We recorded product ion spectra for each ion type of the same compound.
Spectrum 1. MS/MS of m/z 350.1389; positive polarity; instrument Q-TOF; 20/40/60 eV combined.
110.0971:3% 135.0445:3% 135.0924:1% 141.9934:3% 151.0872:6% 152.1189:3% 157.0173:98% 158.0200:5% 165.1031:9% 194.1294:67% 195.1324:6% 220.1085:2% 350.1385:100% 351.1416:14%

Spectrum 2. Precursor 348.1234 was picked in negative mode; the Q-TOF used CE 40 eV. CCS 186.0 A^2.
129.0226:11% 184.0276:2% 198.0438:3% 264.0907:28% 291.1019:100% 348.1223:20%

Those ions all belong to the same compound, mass 349.1316 from 350.1389 as [M+H]+; 349.1307 from 348.1234 as [M-H]-.
Formula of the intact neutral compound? C16H20ClN5O2. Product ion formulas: from the [M+H]+ precursor, 194.1294 C10H16N3O+; 165.1031 C9H13N2O+; 157.0173 C6H6ClN2O+; 151.0872 C8H11N2O+; 110.0971 C7H12N+. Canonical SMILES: CCc1n[nH]c(C(=O)N2CC3CCCC3(c3nnc(C)o3)C2)c1Cl.
